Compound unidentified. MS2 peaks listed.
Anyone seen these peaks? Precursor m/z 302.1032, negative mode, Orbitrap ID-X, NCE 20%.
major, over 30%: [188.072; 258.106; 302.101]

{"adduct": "[M-H]-", "formula": "C16H17NO5", "smiles": "COc1ccc(-n2c(C)c(C(=O)OCC)c(O)cc2=O)cc1"}
